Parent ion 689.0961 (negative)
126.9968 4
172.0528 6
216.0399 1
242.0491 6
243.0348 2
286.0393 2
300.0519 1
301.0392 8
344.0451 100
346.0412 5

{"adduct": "[2M-H]-", "formula": "C16H12ClN3O4", "fragments": "344.0451 C16H11ClN3O4-, 126.9968 C6H4ClO-", "smiles": "Clc1ccc(OCC(=O)Nc2cccc(-c3noc(=O)[nH]3)c2)cc1", "name": "2-(4-chlorophenoxy)-N-[3-(5-oxo-4,5-dihydro-1,2,4-oxadiazol-3-yl)phenyl]acetamide", "instrument": "Bruker timsTOF Pro 2", "collision_energy": "20/40/60 eV combined", "ccs": "262.6"}
